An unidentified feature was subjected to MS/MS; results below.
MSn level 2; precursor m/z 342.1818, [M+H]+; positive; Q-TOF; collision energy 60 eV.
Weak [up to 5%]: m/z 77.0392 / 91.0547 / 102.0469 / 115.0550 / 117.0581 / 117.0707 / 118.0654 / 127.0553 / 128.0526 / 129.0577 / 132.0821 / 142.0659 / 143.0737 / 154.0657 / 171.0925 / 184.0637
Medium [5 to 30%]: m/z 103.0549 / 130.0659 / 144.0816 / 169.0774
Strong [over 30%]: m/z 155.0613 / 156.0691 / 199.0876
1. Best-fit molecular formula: C19H23N3O3
2. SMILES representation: c1(-n2nc(C(=O)N3CCC(C)(C(=O)OC)C3)cc2C)ccc(C)cc1
